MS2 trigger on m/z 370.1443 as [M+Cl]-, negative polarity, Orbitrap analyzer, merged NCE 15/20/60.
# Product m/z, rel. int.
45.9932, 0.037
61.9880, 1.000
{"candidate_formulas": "C11H23ClFN9 (0.0 ppm), C19H21N5O (+0.9 ppm), C16H22FN5O2 (-2.5 ppm), C8H24ClF2N9O (-3.4 ppm); 14 CHNOPSFCl formulas within 5 ppm", "formula": "C19H21N5O", "rdbe": "12"}
